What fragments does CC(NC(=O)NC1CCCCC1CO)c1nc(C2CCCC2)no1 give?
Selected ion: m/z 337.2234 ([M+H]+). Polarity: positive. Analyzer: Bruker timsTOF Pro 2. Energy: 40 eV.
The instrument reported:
67.0545 10
69.0704 3
83.0604 2
93.0699 3
94.0655 7
95.0857 100
111.0552 9
111.0925 7
112.0760 3
130.1231 8
139.0870 48
182.1301 5
Collision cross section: 185.7
